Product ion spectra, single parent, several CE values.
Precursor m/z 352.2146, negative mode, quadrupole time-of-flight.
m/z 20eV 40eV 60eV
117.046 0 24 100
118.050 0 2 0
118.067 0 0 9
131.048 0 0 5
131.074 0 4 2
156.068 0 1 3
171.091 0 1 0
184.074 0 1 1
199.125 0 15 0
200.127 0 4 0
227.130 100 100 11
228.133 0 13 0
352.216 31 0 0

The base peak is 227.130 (C13H15N4-) when the collision energy is low and 117.046 (C7H5N2-) when it is high.
adduct	[M-H]-
fragments	227.130 C13H15N4-; 199.125 C13H15N2-; 117.046 C7H5N2-
formula	C20H27N5O
smiles	O=C(Nc1ccc(-c2nnc3n2CCCCC3)cc1)NC1CCCCC1
